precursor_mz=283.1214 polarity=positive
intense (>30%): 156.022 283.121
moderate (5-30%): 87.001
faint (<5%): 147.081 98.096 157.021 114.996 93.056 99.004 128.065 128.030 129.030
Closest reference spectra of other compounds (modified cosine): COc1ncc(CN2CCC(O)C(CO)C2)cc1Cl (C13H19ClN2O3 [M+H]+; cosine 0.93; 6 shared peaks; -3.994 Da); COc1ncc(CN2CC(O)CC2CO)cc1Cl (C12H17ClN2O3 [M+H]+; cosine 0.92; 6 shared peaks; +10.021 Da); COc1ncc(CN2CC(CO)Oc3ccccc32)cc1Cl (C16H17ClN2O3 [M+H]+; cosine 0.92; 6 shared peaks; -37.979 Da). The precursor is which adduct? [M+H-CH3OH]+. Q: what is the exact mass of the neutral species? 314.1397. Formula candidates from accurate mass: C15H23ClN2O3 (+2.0 ppm), C10H24Cl2N6O (+4.7 ppm), C10H23FN4O4S (-6.6 ppm), C15H23ClF4 (-6.7 ppm), C13H22ClF3N2O (+9.7 ppm); 39 CHNOPSFCl formulas within 10 ppm. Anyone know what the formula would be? C15H23ClN2O3. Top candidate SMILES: COc1ncc(CN2CC(C)(CO)C(C)(CO)C2)cc1Cl. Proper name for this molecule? [(3R,4S)-1-[(5-chloro-6-methoxypyridin-3-yl)methyl]-4-(hydroxymethyl)-3,4-dimethylpyrrolidin-3-yl]methanol. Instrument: Bruker timsTOF Pro 2. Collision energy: 20/40/60 eV combined. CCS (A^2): 167.1.
